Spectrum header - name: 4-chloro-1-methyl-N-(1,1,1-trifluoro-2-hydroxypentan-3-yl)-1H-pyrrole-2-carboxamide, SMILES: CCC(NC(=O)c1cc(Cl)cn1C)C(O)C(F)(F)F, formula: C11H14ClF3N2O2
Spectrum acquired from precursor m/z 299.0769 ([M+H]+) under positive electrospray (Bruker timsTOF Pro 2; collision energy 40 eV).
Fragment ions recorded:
INTENSE (over 30%) | 142.0058
MODERATE (5 to 30%) | 78.0345, 87.0000, 103.0354, 114.0106
FAINT (up to 5%) | 81.0575, 116.0264
